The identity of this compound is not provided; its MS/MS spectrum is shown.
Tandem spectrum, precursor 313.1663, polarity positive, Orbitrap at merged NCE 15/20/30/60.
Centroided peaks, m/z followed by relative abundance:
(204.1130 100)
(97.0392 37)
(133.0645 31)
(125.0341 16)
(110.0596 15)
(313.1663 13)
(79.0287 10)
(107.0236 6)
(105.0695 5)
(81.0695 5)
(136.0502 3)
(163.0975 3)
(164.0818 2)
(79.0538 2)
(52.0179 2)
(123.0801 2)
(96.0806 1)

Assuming [M+H]+, subtracting the adduct gives 313.1663 - 1.0073 = 312.1590 Da for the neutral.
15 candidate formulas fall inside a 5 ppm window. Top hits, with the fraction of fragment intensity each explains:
C17H20N4O2 +1.3 ppm, 100%
C14H21FN4O3 -2.4 ppm, 100%
C15H25N2O3P -4.0 ppm, 96%
Parsimony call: C17H20N4O2 (+1.3 ppm, RDBE 10) beats C14H21FN4O3, which covers the fragments equally but needs more heteroatom kinds.
Annotated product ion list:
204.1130 C11H14N3O+, loss of C6H7NO
136.0502 C6H6N3O+, loss of C11H15NO
133.0645 C9H9O+, loss of C8H12N4O
110.0596 C6H8NO+, loss of C11H13N3O
107.0236 C5H3N2O+, loss of C12H18N2O
81.0695 C6H9+, loss of C11H12N4O2
79.0287 C4H3N2+, loss of C13H18N2O2
Substructures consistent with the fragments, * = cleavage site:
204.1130 *CC1CCN(C(=O)c2cnccn2)CC1
110.0596 *Oc1ccncc1C
107.0236 *C(=O)c1cnccn1
79.0287 *c1cnccn1
Everything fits Cc1cnccc1OCC1CCN(C(=O)c2cnccn2)CC1, a C17H20N4O2 molecule.
